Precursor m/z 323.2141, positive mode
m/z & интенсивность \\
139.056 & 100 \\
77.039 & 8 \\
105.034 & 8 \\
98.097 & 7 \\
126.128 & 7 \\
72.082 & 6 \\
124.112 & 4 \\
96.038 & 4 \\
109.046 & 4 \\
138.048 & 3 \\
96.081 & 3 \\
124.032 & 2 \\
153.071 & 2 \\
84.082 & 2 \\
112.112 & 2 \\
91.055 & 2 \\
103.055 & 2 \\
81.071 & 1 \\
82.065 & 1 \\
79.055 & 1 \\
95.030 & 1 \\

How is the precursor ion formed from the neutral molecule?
[M+H]+
What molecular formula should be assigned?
C18H27FN2O2
Which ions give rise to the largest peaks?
139.056 C8H8FO+; 126.128 C8H16N+; 105.034 C7H5O+; 98.097 C6H12N+; 72.082 C4H10N+
Identify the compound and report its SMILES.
CCN1CCCC(CNC(=O)CCc2ccc(OC)c(F)c2)C1
MS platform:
Bruker timsTOF Pro 2
Which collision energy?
60 eV
CCS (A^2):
167.5
